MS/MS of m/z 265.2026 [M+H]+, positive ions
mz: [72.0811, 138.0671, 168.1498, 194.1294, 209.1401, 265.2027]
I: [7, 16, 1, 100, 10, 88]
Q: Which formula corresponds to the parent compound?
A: C14H24N4O
Q: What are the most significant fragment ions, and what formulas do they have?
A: 209.1401 C10H17N4O+; 194.1294 C10H16N3O+; 138.0671 C6H8N3O+; 72.0811 C4H10N+
Q: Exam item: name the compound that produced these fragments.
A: 1-[5-ethyl-1-(2-methylpropyl)-1H-pyrazol-4-yl]-3-(2-methylprop-2-en-1-yl)urea
Q: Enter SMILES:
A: C=C(C)CNC(=O)Nc1cnn(CC(C)C)c1CC
Q: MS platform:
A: Bruker timsTOF Pro 2
Q: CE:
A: 20 eV
Q: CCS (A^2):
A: 168.3
